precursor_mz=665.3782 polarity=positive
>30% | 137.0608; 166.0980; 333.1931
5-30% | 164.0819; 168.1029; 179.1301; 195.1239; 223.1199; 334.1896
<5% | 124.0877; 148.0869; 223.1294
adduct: [2M+H]+
formula: C17H24N4O3
fragments: 333.1931 C17H25N4O3+, 223.1199 C10H15N4O2+, 195.1239 C9H15N4O+, 179.1301 C9H15N4+, 168.1029 C9H14NO2+, 166.0980 C8H12N3O+, 164.0819 C8H10N3O+, 137.0608 C8H9O2+
groups: amide, furan
smiles: CCc1oc(C(=O)N(C)CC2OCCC2c2nc(C)n[nH]2)cc1C
instrument: Bruker timsTOF Pro 2
collision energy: 60 eV
ccs: 270.1
